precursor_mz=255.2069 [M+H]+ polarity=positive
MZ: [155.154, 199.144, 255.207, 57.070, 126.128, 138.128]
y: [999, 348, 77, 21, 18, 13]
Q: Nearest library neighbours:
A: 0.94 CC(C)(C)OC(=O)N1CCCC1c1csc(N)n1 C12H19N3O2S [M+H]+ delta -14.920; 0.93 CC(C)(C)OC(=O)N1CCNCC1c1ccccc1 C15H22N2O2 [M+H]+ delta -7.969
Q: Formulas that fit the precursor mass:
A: C14H26N2O2 (+0.8 ppm)
Q: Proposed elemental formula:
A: C14H26N2O2
Q: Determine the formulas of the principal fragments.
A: 199.144 C10H19N2O2+, 155.154 C9H19N2+
Q: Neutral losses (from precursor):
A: C4H8 (butene) to 199.144; C5H8O2 (a Boc group, as isobutene + CO2) to 155.154
Q: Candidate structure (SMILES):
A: O(C(=O)N1CCCC2(CCNCC2)C1)C(C)(C)C
Q: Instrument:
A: Orbitrap ID-X
Q: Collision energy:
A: NCE 20%
